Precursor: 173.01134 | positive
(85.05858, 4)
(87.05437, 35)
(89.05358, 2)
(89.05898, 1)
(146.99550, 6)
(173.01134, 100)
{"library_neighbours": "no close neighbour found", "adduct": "[M+H]+", "candidate_formulas": "C6H5ClN2O2 (+0.6 ppm), C5H5N2O3P (+1.7 ppm)", "formula": "C6H5ClN2O2", "groups": "aryl chloride", "smiles": "Clc1cc2c(nn1)OCCO2", "instrument": "Orbitrap ID-X", "collision_energy": "NCE 20%"}
